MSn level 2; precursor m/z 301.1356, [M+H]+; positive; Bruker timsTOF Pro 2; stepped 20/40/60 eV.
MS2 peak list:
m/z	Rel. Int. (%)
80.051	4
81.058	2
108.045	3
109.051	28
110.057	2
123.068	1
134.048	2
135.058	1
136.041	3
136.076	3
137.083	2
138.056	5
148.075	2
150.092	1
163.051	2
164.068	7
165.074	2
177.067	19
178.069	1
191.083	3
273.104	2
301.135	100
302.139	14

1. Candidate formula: C17H17FN2O2
2. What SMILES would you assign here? Cn1cc(C(=O)N(Cc2cccc(F)c2)C2CC2)ccc1=O
3. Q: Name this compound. N-cyclopropyl-N-[(3-fluorophenyl)methyl]-1-methyl-6-oxo-1,6-dihydropyridine-3-carboxamide
